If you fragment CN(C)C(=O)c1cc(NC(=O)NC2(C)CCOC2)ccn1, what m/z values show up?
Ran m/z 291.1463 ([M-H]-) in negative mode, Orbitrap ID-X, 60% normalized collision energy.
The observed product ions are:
strong (>30%): 93.0453 [C5H5N2-] 149.0588 [C7H7N3O-] 164.0822 [C8H10N3O-]
medium (5-30%): 92.0375 [C5H4N2-] 121.0401 [C6H5N2O-] 136.0875 [C7H10N3-]
weak (<5%): 41.9981 [CNO-] 134.0718 [C7H8N3-] 148.0511 [C7H6N3O-]
